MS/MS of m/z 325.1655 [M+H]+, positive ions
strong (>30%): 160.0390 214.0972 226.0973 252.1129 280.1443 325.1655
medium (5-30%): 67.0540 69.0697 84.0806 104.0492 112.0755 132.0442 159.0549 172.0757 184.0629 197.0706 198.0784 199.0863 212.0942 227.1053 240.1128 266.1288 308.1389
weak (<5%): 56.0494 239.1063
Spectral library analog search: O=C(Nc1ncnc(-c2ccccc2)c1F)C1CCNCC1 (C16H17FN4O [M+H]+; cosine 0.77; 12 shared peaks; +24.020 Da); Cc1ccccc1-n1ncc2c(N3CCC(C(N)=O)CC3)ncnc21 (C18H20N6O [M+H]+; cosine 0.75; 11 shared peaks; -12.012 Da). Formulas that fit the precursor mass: C14H25FO7 (-0.6 ppm), C18H20N4O2 (-1.2 ppm), C11H17FN10O (+3.5 ppm), C13H23F3N4S (-4.1 ppm), C11H25FN6S2 (+5.0 ppm); 19 CHNOPSFCl formulas within 5 ppm. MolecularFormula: C18H20N4O2. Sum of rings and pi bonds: 11. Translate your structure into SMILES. CCc1nc(N2CCC(C(N)=O)CC2)c2oc3ccccc3c2n1. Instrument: Orbitrap ID-X. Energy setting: NCE 60.
